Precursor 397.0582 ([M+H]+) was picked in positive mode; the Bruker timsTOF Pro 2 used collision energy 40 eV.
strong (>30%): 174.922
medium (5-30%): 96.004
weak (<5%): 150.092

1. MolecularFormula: C17H21BrN2O2S
2. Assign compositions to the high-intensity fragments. 174.922 C5H4BrS+, 96.004 C5H4S+
3. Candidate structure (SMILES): c1cc(Br)sc1CN(C)C(C)C(=O)Nc1ccccc1OCC
4. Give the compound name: 2-{[(5-bromothiophen-2-yl)methyl](methyl)amino}-N-(2-ethoxyphenyl)propanamide
